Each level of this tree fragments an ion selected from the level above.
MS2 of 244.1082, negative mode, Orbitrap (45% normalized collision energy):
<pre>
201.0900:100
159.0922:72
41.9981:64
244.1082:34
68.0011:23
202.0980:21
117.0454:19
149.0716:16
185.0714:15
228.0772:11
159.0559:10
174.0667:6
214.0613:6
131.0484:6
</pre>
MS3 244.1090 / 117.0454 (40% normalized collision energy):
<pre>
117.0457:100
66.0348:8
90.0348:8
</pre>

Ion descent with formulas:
C13H14N3O2-, minus C6H9NO2 gives C7H5N2-
How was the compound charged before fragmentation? [M-H]-
Which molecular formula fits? C13H15N3O2
SMILES: CC(=O)Nc1ccc(C2=NNC(=O)CC2C)cc1
